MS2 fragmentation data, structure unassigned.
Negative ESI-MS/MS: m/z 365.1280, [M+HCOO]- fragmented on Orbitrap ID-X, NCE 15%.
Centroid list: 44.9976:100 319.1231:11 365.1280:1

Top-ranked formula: C15H20N4O2S. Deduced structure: O=C(NCc1cccs1)Nc1cnn(CC2CCCCO2)c1.
